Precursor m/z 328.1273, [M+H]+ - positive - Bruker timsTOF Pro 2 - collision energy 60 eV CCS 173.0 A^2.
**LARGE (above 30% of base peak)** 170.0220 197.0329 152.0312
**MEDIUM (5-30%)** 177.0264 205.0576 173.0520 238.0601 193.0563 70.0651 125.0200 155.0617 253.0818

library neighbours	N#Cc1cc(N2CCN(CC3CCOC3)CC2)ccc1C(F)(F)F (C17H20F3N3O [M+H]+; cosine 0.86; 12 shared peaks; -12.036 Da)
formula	C15H16F3N3O2
fragments	205.0576 C11H7F2N2+; 197.0329 C9H4F3N2+; 193.0563 C10H7F2N2+; 177.0264 C9H3F2N2+; 170.0220 C8H3F3N+; 152.0312 C8H4F2N+; 125.0200 C7H3F2+; 70.0651 C4H8N+
smiles	COCC(=O)N1CCN(c2ccc(C#N)cc2C(F)(F)F)CC1
name	4-[4-(2-methoxyacetyl)piperazin-1-yl]-3-(trifluoromethyl)benzonitrile
